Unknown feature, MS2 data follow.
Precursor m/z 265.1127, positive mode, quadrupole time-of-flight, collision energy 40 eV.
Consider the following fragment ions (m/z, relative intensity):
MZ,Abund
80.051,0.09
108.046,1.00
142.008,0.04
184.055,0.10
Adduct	[M+H]+
Neutral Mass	264.1045
Precursor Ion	C12H17N4OS+
Fragments	184.055 C7H10N3OS+, 142.008 C4H4N3OS+, 108.046 C6H6NO+, 80.051 C5H6N+
Formula	C12H16N4OS
Rdbe	7
Groups	amide
Smiles	CC(C)Cc1nnc(NC(=O)c2cccn2C)s1
